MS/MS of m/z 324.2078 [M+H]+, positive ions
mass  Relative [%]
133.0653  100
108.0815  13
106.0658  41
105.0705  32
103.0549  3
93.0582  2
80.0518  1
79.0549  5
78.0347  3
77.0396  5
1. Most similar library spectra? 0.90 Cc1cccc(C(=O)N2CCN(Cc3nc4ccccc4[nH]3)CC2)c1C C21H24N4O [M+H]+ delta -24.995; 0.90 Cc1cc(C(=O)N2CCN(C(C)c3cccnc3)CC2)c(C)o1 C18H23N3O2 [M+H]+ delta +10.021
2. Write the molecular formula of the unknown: C20H25N3O
3. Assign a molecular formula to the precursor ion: C20H26N3O+
4. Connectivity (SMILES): Cc1ccc(C(=O)N2CCN(C(C)c3cccnc3)CC2)cc1C
5. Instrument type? Bruker timsTOF Pro 2
6. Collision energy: 40 eV
7. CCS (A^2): 186.6
